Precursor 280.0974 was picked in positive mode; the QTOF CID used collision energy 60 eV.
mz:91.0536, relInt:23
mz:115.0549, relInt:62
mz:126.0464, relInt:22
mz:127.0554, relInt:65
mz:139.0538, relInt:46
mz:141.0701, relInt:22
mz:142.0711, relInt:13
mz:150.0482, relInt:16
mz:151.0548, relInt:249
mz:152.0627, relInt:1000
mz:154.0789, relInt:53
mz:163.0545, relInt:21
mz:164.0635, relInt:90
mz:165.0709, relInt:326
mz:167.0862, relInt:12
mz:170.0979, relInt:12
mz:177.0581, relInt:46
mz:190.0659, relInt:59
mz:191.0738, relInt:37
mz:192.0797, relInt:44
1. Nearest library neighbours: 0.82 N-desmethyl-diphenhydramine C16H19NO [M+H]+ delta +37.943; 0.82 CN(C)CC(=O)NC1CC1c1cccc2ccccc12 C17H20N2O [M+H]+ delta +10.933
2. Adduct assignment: [M+H]+
3. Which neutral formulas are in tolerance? C14H14FNO4 (-2.0 ppm), C17H13NO3 (+2.1 ppm), C9H14F5NO3 (+2.6 ppm), C10H18FN3OS2 (+9.3 ppm); 30 CHNOPSFCl formulas within 10 ppm
4. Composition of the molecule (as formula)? C17H13NO3
5. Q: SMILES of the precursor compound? Cc1onc(-c2ccc(-c3ccccc3)cc2)c1C(=O)O
